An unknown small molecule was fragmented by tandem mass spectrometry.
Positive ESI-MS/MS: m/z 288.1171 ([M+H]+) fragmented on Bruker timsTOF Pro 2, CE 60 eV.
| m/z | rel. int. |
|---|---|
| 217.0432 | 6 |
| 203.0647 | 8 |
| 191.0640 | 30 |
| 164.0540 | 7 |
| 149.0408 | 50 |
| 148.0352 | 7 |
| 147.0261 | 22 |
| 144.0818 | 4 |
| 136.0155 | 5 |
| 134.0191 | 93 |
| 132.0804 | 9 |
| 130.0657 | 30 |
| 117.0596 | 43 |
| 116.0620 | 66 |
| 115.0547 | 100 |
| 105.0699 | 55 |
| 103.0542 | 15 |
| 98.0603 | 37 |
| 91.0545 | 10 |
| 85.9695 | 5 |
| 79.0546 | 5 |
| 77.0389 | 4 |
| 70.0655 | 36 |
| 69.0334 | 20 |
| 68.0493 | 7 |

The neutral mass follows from [M+H]+ as 288.1171 - 1.0073 = 287.1098 Da.
Formula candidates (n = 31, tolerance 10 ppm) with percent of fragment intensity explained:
C7H19ClFN7S +1.1 ppm, 90%
C12H18FN3O2S -1.9 ppm, 99%
C15H17N3OS +2.1 ppm, 99%
C13H22NO2PS -3.7 ppm, 99%
C8H14FN9S +7.4 ppm, 93%
Result: C15H17N3OS (+2.1 ppm, RDBE 9). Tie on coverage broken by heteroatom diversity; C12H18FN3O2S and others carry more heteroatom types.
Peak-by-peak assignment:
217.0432 C11H9N2OS+, loss of C4H9N
203.0647 C11H11N2S+, loss of C4H7NO
191.0640 C10H11N2S+, loss of C5H7NO
98.0603 C5H8NO+, loss of C10H10N2S
91.0545 C7H7+, loss of C8H11N3OS
79.0546 C6H7+, loss of C9H11N3OS
70.0655 C4H8N+, loss of C11H10N2OS; pyrrolinium (proline/pyrrolidine immonium)
69.0334 C4H5O+, loss of C11H13N3S
68.0493 C4H6N+, loss of C11H12N2OS
These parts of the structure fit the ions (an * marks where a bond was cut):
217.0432 *C(=O)Nc1ncc(-c2ccccc2C)s1
191.0640 *Nc1ncc(-c2ccccc2C)s1
98.0603 *C(=O)C1CCNC1
91.0545 *c1ccccc1C
Output: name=N-[5-(2-methylphenyl)-1,3-thiazol-2-yl]pyrrolidine-3-carboxamide; formula=C15H17N3OS; smiles=Cc1ccccc1-c1cnc(NC(=O)C2CCNC2)s1
